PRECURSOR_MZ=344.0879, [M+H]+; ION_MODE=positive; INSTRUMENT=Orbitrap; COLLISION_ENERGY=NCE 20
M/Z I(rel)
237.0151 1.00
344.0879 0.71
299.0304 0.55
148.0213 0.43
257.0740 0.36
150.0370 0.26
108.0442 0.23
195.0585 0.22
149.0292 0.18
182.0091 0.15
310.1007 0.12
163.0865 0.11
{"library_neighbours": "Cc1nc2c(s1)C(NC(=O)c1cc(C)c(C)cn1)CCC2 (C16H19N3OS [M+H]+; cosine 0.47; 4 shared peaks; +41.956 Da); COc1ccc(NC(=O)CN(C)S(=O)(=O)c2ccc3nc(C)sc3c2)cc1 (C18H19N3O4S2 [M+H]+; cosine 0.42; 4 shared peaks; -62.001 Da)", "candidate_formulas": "C16H13N3O6 (+0.5 ppm), C16H19ClFNO2S (-0.8 ppm), C14H15F2N3O3S (+1.2 ppm), C17H17N3OS2 (-2.0 ppm), C10H19Cl2N5O4 (-2.3 ppm); 48 CHNOPSFCl formulas within 5 ppm", "formula": "C17H17N3OS2", "precursor_ion": "C17H18N3OS2+", "fragments": "299.0304 C15H11N2OS2+; 257.0740 C14H13N2OS+; 195.0585 C9H11N2OS+; 150.0370 C8H8NS+; 149.0292 C8H7NS+; 148.0213 C8H6NS+; 108.0442 C6H6NO+", "neutral_losses": "C2H7N (dimethylamine or ethylamine) to 299.0304", "smiles": "c1cccc2nc(COc3ccc(NC(=S)NCC)cc3)sc12"}
